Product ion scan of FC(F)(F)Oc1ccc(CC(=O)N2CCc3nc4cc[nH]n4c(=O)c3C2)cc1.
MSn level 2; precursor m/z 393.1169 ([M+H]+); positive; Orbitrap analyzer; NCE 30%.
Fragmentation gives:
146.0713|0.04 = C8H8N3+; 162.0662|0.16 = C8H8N3O+
174.0663|1.00 = C9H8N3O+; 191.0928|0.18 = C9H11N4O+
220.0583|0.04 = C9H9F3NO2+; 393.1174|0.19 = C18H16F3N4O3+
